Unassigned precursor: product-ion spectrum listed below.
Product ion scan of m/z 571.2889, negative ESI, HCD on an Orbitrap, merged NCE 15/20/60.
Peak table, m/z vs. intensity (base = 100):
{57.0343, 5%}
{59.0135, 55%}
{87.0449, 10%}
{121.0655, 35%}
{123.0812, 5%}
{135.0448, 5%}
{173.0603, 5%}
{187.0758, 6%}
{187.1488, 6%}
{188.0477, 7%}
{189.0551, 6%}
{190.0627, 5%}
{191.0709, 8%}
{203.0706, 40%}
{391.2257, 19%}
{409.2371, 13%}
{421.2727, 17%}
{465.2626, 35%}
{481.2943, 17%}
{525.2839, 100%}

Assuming [M+HCOO]-, what neutral mass results? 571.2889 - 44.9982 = 526.2907 Da.
Exam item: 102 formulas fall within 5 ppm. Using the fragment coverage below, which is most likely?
C30H45F3S2 -1.5 ppm, 100%
C24H39FN6O6 -1.5 ppm, 100%
C31H42O7 -4.5 ppm, 100%
Result: C31H42O7 (-4.5 ppm, RDBE 11). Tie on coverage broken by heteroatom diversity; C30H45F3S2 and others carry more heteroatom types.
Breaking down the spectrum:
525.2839 C31H41O7-, loss of formic acid from the adduct (CH2O2)
465.2626 C29H37O5-, loss of C3H6O4
421.2727 C28H37O3-, loss of C4H6O6
391.2257 C26H31O3-, loss of C6H12O6
203.0706 C12H11O3-, loss of C20H32O6
121.0655 C8H9O-, loss of C24H34O8
59.0135 C2H3O2-, loss of C30H40O7; acetate or sugar cross-ring ion
Fragment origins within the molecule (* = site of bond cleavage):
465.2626 *C1CC2(C)C(CCC3C4(C)C=CC(=O)C(C)C4C(O)C(=O)C32C)C1=C(CCC=C(C)C)C(=O)O
421.2727 *C(CCC=C(C)C)=C1C(*)CC2(C)C1CCC1C3(C)C=CC(=O)C(C)C3C(O)C(=O)C12C
121.0655 *C1C(C)C(=O)C=CC1(*)C
59.0135 *OC(C)=O
What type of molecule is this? Steroid esters
Identification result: Helvolinic acid (C31H42O7) with SMILES CC(=O)OC1CC2(C)C(CCC3C4(C)C=CC(=O)C(C)C4C(O)C(=O)C32C)C1=C(CCC=C(C)C)C(=O)O.
